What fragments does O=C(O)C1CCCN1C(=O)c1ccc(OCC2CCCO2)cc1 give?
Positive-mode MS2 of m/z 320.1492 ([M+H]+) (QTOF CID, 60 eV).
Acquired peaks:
strong (>30%): 93.0334 [C6H5O+] 121.0287 [C7H5O2+]
medium (5-30%): 65.0383 [C5H5+] 67.0539 [C5H7+] 85.0646 [C5H9O+]
